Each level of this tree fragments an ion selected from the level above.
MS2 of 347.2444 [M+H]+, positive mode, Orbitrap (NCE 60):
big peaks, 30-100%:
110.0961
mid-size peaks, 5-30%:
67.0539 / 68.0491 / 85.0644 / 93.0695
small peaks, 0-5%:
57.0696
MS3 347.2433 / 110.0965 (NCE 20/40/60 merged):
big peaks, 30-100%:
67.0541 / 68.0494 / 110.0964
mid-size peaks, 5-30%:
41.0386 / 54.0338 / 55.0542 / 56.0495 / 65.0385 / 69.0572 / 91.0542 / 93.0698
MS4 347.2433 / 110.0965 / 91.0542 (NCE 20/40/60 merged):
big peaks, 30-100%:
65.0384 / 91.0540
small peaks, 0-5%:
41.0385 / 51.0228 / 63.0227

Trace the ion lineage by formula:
C19H31N4O2+, minus C12H19N3O2 gives C7H12N+, minus H5N gives C7H7+
formula	C19H30N4O2
smiles	CC(C)(C)c1cn(C2CC3CCC(C2)N3C(=O)C2CCOCC2)nn1
